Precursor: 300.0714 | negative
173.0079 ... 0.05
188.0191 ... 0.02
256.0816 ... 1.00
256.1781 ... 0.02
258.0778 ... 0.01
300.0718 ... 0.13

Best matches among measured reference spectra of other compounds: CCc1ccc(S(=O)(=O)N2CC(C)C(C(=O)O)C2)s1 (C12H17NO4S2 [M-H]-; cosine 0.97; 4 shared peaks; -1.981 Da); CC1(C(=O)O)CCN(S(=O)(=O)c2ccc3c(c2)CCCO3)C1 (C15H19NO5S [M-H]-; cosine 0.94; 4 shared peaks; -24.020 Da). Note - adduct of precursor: [M-H]-. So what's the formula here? C13H16FNO4S. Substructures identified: carboxylic acid; sulfonamide; benzene ring; pyrrolidine; aryl fluoride. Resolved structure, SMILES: Cc1cc(F)cc(S(=O)(=O)N2CC(C)C(C(=O)O)C2)c1. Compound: rac-(3R,4R)-1-(3-fluoro-5-methylbenzenesulfonyl)-4-methylpyrrolidine-3-carboxylic acid. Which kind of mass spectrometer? Bruker timsTOF Pro 2. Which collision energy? 20 eV. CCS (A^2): 162.2.
